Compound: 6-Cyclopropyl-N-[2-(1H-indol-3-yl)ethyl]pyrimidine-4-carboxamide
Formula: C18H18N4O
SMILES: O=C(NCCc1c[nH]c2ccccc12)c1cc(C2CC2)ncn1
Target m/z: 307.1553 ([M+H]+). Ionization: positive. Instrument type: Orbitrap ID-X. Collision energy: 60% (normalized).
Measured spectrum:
- 155.0598  0.033
- 145.0643  0.023
- 144.0802  1.000
- 143.0725  0.086
- 117.0693  0.138
- 115.0537  0.024
- 92.0490  0.024
